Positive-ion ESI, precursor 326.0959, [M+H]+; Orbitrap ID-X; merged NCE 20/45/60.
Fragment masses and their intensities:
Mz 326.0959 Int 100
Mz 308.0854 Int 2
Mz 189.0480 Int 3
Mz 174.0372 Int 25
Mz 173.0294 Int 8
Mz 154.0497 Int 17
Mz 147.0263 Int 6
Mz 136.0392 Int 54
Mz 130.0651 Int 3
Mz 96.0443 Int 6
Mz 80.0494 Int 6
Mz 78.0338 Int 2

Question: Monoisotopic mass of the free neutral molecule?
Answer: 325.0885
Question: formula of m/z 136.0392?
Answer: C7H6NO2+
Question: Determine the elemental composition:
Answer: C17H15N3O2S
Question: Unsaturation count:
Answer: 12
Question: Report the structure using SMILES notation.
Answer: COc1ncccc1C(=O)NCc1cncc(-c2ccsc2)c1
